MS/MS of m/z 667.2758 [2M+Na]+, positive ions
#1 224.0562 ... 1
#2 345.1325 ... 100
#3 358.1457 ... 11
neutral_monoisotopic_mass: 322.1430. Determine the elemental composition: C18H18N4O2. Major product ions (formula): 345.1325 C18H18N4NaO2+. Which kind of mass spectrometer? Bruker timsTOF Pro 2. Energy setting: 20/40/60 eV combined. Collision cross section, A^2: 249.9.
